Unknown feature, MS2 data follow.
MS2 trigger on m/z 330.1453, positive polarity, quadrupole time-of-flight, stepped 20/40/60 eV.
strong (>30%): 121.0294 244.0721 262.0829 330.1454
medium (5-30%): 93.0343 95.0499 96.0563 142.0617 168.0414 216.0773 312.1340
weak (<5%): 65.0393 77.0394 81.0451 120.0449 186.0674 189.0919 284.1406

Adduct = [M+H]+
Formula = C17H19N3O4
Smiles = O=C(O)Cn1ccc(NC(=O)c2ccc(OC3CCCC3)cc2)n1
